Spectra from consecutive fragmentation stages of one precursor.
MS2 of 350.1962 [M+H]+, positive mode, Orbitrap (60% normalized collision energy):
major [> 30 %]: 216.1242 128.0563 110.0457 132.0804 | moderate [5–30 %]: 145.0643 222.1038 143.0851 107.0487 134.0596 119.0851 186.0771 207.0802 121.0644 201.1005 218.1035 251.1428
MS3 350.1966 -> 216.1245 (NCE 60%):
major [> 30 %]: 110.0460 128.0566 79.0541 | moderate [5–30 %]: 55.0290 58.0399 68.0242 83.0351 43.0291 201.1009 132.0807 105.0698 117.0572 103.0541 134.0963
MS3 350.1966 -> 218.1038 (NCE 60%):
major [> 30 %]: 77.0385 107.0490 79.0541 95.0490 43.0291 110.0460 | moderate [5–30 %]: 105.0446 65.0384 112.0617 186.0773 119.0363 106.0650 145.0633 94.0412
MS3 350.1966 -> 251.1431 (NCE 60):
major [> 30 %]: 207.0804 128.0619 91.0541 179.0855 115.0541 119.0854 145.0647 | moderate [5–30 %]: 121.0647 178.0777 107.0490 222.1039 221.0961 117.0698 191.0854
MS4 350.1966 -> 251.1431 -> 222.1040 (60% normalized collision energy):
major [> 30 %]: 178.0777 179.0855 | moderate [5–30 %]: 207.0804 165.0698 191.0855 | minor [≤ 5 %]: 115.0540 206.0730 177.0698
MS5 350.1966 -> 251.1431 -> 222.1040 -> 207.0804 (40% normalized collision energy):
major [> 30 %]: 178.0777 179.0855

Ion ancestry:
C20H24N5O+ -(C9H10O)-> C11H14N5+
C20H24N5O+ -(C10H12)-> C10H12N5O+
C20H24N5O+ -(C2H5N5)-> C18H19O+ -(C2H5)-> C16H14O+ -(CH3)-> C15H11O+
- Formula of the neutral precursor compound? C20H23N5O
- SMILES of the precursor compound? CCc1ccc(C2CC(c3ccccc3OC)n3nc(N)nc3N2)cc1
